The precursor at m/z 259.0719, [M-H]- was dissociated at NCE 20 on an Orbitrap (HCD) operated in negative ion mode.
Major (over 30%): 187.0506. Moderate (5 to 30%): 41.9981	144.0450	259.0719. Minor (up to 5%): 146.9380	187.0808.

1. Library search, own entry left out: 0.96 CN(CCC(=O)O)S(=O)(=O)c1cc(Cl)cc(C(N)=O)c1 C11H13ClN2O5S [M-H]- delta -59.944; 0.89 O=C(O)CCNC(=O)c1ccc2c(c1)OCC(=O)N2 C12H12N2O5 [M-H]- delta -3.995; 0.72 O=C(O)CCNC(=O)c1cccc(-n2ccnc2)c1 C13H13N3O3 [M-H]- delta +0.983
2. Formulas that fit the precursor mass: C7H13N6O3P (+1.9 ppm), C13H12N2O4 (-2.0 ppm), C14H13FN2S (+3.2 ppm); 10 CHNOPSFCl formulas within 5 ppm
3. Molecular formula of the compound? C13H12N2O4
4. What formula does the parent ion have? C13H11N2O4-
5. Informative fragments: 41.9981 = cyanate
6. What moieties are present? carboxylic acid; amide; benzene ring; pyridine
7. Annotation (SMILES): O=C(O)CCNC(=O)c1cc2ccccc2c(=O)[nH]1
